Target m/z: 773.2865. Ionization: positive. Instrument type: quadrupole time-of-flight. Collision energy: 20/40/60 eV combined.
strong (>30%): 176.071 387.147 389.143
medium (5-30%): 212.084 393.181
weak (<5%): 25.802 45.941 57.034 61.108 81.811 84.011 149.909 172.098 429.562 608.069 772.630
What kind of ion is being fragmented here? [2M+H]+. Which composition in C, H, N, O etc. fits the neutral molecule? C21H23ClN2O3. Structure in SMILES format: C1CCC(Oc2ccccc2Cl)CN1C(=O)c1cc2c([nH]c1=O)CCCC2.
